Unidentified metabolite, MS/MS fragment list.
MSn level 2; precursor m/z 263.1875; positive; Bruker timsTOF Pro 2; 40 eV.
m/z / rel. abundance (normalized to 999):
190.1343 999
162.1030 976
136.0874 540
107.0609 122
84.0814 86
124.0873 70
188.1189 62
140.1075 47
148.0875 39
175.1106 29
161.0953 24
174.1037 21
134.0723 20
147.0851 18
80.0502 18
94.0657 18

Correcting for [M+H]+, the parent compound comes out at 263.1875 - 1.0073 = 262.1802 Da.
Candidates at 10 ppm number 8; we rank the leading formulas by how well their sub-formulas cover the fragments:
C14H22N4O +3.3 ppm, 99%
C12H27N2O2P -3.0 ppm, 93%
C13H27ClN2O -3.7 ppm, 89%
C7H19FN10 +9.2 ppm, 78%
Formula C14H22N4O matches the most product ion signal (+3.3 ppm, 6 rings plus double bonds).
Breaking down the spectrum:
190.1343 C11H16N3+, loss of C3H7NO
188.1189 C11H14N3+, loss of C3H9NO
162.1030 C9H12N3+, loss of C5H11NO
136.0874 C7H10N3+, loss of C7H13NO
124.0873 C6H10N3+, loss of C8H13NO
107.0609 C6H7N2+, loss of C8H16N2O
84.0814 C5H10N+, loss of C9H13N3O; tetrahydropyridinium (piperidine type)
Fragment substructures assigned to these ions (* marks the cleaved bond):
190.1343 *C1CCCN(c2ncc(C)c(C)n2)C1
188.1189 *C1CCCN(c2ncc(C)c(C)n2)C1
124.0873 *N(*)c1ncc(C)c(C)n1
107.0609 *c1ncc(C)c(C)n1
Record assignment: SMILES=CCC(=O)NC1CCCN(c2ncc(C)c(C)n2)C1; formula=C14H22N4O
